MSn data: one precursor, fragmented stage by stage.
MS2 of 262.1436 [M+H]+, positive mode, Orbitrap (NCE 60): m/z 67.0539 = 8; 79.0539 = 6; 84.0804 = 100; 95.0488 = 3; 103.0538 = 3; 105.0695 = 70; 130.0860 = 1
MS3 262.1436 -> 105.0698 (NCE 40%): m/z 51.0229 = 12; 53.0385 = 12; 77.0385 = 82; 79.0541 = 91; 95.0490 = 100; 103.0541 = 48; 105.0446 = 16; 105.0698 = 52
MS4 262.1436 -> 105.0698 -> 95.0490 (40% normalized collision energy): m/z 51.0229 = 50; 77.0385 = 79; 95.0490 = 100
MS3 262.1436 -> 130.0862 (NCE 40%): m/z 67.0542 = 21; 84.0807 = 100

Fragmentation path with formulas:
C15H20NO3+ -(C7H11NO3)-> C8H9+
C15H20NO3+ -(C9H8O)-> C6H12NO2+
Question: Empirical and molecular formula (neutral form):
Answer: C15H19NO3
Question: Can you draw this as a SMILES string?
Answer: c1cc(C)cc(CC(=O)NC2(C(=O)O)CCCC2)c1
